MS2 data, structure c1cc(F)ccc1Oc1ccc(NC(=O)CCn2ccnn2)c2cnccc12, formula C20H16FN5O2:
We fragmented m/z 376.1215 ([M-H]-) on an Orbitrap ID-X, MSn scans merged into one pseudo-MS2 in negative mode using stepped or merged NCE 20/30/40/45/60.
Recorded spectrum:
peak	peak_mz	rel. int.
1	68.0249	1000
2	129.0459	79
3	157.0406	41
4	158.0483	24
5	185.0354	370
6	212.0589	245
7	307.0886	48
8	376.1215	789
